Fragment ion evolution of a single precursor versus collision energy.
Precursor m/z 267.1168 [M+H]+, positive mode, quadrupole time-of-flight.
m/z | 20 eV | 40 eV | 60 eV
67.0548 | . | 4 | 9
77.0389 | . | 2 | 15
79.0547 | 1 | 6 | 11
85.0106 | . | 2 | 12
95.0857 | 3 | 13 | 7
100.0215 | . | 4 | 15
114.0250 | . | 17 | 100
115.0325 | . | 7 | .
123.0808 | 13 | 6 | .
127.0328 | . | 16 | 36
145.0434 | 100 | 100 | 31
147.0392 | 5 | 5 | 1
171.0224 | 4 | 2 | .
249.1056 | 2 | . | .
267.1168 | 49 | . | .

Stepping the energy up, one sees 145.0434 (C5H9N2OS+) lose its lead to 114.0250 (C4H6N2S+).
Fragments: 145.0434 C5H9N2OS+, 127.0328 C5H7N2S+, 123.0808 C8H11O+, 114.0250 C4H6N2S+, 100.0215 C4H6NS+, 95.0857 C7H11+, 79.0547 C6H7+, 77.0389 C6H5+
Formula: C13H18N2O2S
Smiles: C1C(C(=O)Nc2ncc(CCO)s2)C12CCCC2
Name: N-[5-(2-hydroxyethyl)-1,3-thiazol-2-yl]spiro[2.4]heptane-1-carboxamide
